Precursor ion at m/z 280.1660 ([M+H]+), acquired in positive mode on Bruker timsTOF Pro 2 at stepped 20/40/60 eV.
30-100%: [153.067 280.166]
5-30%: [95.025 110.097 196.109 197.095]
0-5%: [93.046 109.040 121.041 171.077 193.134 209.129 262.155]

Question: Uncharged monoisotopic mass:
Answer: 279.1583
Question: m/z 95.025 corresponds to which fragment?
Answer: C4H3N2O+
Question: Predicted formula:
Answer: C14H21N3O3
Question: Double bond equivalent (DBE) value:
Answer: 6
Question: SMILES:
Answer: c1cc(C(=O)N2CCOC(C3CC3)C2)nn1CCOC
